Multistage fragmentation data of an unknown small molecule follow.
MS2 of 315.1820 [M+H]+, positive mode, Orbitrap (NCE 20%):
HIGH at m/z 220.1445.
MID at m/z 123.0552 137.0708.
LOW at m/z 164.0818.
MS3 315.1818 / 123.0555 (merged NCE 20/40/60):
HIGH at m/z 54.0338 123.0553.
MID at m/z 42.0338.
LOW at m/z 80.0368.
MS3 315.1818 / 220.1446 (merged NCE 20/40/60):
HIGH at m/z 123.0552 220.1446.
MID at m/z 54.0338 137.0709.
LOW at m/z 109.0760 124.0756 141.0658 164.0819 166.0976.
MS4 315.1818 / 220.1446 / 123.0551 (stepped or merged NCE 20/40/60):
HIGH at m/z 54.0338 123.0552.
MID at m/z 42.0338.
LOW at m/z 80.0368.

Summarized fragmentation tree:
C17H23N4O2+, minus C11H16N2O gives C6H7N2O+
C17H23N4O2+, minus C5H5NO gives C12H18N3O+, minus C6H11N gives C6H7N2O+
{"formula": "C17H22N4O2", "smiles": "C(=O)(c1cc(C)nn1C)N1CCCC(COc2ccncc2)C1"}
